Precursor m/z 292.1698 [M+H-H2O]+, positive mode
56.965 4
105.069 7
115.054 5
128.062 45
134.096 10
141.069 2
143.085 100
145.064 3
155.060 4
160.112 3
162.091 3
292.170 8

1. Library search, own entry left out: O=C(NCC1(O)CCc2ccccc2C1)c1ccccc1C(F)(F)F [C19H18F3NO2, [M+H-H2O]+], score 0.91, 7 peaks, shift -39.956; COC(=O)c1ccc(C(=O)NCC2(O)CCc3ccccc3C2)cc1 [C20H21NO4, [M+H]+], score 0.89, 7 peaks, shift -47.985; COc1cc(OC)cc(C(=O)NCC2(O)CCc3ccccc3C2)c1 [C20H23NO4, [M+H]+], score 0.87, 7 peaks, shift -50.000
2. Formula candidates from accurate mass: C11H25FN5O2P (+0.3 ppm), C20H23NO2 (+0.7 ppm), C13H23N7S (-1.5 ppm), C12H27N3O4S (+2.8 ppm), C15H23F4NO (+4.9 ppm); 11 CHNOPSFCl formulas within 5 ppm
3. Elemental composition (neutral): C20H23NO2
4. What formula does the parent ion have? C20H22NO+
5. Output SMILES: Cc1cccc(CC(=O)NCC2(O)CCc3ccccc3C2)c1
6. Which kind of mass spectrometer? Orbitrap ID-X
7. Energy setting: merged NCE 20/30/60
